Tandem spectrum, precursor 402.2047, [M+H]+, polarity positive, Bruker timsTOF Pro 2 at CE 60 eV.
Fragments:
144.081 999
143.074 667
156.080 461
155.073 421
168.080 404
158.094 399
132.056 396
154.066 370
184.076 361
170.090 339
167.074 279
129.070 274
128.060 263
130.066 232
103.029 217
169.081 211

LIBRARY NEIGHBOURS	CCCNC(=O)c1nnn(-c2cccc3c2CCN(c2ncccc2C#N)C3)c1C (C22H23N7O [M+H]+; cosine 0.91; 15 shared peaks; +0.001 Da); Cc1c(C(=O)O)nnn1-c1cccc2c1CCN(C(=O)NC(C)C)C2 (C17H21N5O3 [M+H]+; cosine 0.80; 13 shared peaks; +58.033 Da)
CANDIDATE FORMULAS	C20H28N5O2P (-1.6 ppm), C22H23N7O (+2.5 ppm), C15H33Cl2N5O3 (+3.4 ppm), C19H29F2N3O2S (+6.4 ppm); 81 CHNOPSFCl formulas within 10 ppm
FORMULA	C22H23N7O
SMILES	Cc1c(C(=O)NC(C)C)nnn1-c1cccc2c1CCN(c1ccc(C#N)cn1)C2
